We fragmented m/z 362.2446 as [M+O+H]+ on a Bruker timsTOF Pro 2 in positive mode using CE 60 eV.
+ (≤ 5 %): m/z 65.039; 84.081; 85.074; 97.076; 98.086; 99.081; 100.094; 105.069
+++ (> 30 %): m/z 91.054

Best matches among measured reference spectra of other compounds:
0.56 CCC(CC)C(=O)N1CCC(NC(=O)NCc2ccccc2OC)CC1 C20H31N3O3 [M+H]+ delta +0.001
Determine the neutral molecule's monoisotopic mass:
345.2416
Empirical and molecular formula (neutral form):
C20H31N3O2
What's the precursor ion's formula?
C20H32N3O3+
Peak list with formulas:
99.081 C6H11O+; 91.054 C7H7+; 65.039 C5H5+
Which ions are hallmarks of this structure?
91.054 = benzyl/tropylium
Connectivity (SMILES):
C1CCN(Cc2ccccc2)CCN1C(=O)CNC(=O)CC(C)(C)C
